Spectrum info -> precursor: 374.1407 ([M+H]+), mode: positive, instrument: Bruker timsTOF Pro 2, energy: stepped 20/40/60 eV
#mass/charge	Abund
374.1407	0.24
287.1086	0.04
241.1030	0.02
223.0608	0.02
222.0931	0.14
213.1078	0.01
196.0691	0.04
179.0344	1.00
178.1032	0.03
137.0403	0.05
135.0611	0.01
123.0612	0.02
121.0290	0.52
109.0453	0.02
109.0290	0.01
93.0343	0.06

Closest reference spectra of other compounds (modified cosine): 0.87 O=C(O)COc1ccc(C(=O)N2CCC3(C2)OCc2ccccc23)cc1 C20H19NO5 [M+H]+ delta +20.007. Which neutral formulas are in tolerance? C13H26ClFN3O4P (+0.2 ppm), C17H21F2NO6 (-0.7 ppm), C20H20FNO5 (+2.3 ppm), C8H20F5N7O2S (+4.0 ppm), C14H25F2NO6S (-9.8 ppm); 94 CHNOPSFCl formulas within 10 ppm. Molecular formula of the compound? C20H20FNO5. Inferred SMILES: Cc1cc(C2CN(C(=O)c3ccc(OCC(=O)O)cc3)CCO2)ccc1F.
